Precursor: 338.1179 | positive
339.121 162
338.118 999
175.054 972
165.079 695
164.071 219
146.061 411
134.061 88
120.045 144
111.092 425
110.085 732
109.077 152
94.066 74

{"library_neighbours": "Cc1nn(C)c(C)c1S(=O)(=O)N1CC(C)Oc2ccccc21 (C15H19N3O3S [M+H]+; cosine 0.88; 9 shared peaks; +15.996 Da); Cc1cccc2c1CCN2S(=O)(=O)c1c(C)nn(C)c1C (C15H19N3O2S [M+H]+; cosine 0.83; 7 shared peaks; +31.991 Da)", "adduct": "[M+H]+", "neutral_mass": "337.1096", "candidate_formulas": "C15H19N3O4S (+3.0 ppm), C11H23F3NO3PS (+5.3 ppm), C15H20ClN5S (-6.4 ppm), C10H17F2N7O2S (-7.8 ppm), C14H22F2NO2PS (+8.7 ppm); 69 CHNOPSFCl formulas within 10 ppm", "formula": "C15H19N3O4S", "precursor_ion": "C15H20N3O4S+", "groups": "alcohol, aniline nitrogen, sulfonamide, benzene ring, pyrazole", "smiles": "c1(S(=O)(=O)N2CC(CO)Oc3ccccc32)c(C)nn(C)c1C", "instrument": "Bruker timsTOF Pro 2", "collision_energy": "20/40/60 eV combined"}
